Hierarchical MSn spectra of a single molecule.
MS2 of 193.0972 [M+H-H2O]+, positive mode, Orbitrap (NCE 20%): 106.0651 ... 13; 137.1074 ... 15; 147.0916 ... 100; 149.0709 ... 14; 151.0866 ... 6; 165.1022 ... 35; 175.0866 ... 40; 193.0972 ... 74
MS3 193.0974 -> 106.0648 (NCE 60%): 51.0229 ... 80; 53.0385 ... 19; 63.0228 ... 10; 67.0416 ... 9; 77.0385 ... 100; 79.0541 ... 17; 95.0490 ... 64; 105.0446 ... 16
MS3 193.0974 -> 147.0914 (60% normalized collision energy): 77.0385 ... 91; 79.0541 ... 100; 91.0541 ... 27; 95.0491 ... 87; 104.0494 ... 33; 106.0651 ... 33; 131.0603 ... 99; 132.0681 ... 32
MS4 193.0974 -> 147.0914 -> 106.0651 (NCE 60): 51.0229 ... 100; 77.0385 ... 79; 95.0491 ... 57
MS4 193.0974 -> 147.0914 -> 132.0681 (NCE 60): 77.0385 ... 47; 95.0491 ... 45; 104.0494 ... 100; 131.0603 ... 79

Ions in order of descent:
C10H13N2O2+ -(C3H5NO2)-> C7H8N+
C10H13N2O2+ -(CH2O2)-> C9H11N2+ -(C2H3N)-> C7H8N+
C10H13N2O2+ -(CH2O2)-> C9H11N2+ -(CH3)-> C8H8N2+
{"formula": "C10H14N2O3", "name": "1-methyl-3-(oxan-4-yl)-1H-pyrazole-4-carboxylic acid", "smiles": "C1(c2nn(C)cc2C(=O)O)CCOCC1"}
